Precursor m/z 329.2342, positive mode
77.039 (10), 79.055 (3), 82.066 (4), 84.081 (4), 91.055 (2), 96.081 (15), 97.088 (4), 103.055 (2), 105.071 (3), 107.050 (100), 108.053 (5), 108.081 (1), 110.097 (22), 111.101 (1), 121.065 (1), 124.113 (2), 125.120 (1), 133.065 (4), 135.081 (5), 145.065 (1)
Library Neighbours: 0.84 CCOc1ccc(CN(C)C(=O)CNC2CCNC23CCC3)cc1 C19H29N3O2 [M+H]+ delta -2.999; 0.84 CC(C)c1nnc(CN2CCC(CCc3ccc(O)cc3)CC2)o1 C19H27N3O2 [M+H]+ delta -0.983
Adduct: [M+H]+
Candidate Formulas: C19H28N4O (+1.9 ppm), C12H25FN10 (+6.6 ppm), C16H32N4OS (-8.4 ppm); 13 CHNOPSFCl formulas within 10 ppm
Formula: C19H28N4O
Fragments: 110.097 C7H12N+, 107.050 C7H7O+, 96.081 C6H10N+
Diagnostic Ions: 107.050 = hydroxybenzyl; 84.081 = tetrahydropyridinium (piperidine type); 77.039 = phenyl
Name: 4-[2-(4-ethoxyphenyl)ethyl]-1-[2-(1H-1,2,4-triazol-1-yl)ethyl]piperidine
Smiles: CCOc1ccc(CCC2CCN(CCn3cncn3)CC2)cc1
Instrument: Bruker timsTOF Pro 2
Collision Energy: 60 eV
Ccs: 190.7
